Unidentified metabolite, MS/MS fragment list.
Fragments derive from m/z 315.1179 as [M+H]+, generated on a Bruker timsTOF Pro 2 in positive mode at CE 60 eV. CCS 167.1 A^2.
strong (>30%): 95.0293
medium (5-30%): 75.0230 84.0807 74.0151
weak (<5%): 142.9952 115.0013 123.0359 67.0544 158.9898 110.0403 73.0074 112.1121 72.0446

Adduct [M+H]+ -> M = 315.1179 - 1.0073 = 314.1106 Da
My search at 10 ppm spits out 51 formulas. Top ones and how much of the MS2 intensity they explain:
C14H17ClF2N4 -1.1 ppm, 99%
C14H19FN2O3S +1.9 ppm, 97%
C17H18N2O2S +5.5 ppm, 98%
C12H16F2N6S -6.0 ppm, 100%
Explained-intensity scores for C14H19FN2O3S and C12H16F2N6S are indistinguishable; the molecular formula is C14H19FN2O3S (+1.9 ppm, RDBE 6).
Assign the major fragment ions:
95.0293 C6H4F+, loss of C8H16N2O3S
84.0807 C5H10N+, loss of C9H10FNO3S
75.0230 C6H3+, loss of C8H17FN2O3S
74.0151 C6H2+, loss of C8H18FN2O3S
Annotation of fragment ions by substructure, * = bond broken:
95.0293 *c1ccc(F)cc1
84.0807 *NC1(*)CCCC1
75.0230 *c1ccc(*)cc1
74.0151 *c1ccc(*)cc1
All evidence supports C14H19FN2O3S with the connectivity c1cc(S(=O)(=O)NC2(C(=O)NCC)CCCC2)ccc1F.
